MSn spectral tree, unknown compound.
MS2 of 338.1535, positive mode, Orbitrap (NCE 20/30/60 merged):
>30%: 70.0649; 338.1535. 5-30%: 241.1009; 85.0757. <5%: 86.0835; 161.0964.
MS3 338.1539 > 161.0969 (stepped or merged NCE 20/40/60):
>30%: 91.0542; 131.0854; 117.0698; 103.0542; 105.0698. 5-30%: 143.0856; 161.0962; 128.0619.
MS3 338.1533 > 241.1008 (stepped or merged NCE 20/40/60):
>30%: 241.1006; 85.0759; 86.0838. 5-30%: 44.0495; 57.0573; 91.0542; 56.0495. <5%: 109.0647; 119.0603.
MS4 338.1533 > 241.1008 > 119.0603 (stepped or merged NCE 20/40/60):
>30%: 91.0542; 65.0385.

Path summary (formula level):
C16H24N3O3S+ -(C5H7NO)-> C11H17N2O2S+ -(C4H10O2S)-> C7H7N2+
{"adduct": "[M+H]+", "formula": "C16H23N3O3S", "smiles": "Cc1ccc(S(=O)(=O)N2CCN(C(=O)C3CCCN3)CC2)cc1"}
